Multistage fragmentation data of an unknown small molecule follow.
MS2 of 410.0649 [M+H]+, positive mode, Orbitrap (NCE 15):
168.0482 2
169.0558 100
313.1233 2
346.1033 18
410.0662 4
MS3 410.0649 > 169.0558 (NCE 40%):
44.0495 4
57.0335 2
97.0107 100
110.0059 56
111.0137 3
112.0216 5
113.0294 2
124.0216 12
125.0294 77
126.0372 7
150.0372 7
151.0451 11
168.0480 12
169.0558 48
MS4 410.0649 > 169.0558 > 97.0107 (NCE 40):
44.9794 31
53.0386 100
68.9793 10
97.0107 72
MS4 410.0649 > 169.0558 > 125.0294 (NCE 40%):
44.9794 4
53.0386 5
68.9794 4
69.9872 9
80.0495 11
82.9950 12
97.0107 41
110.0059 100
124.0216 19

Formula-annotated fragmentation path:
C17H17FN3O4S2+ -(C9H6FN2O3S)-> C8H11NOS+ -(C2H4O)-> C6H7NS+
Give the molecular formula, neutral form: C17H16FN3O4S2. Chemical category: Organoheterocyclic compounds > Isoquinolines and derivatives > Isoquinolones and derivatives. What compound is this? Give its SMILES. O=c1[nH]ccc2cc(F)c(NS(=O)(=O)c3ccc(N4CCC(O)C4)s3)cc12.
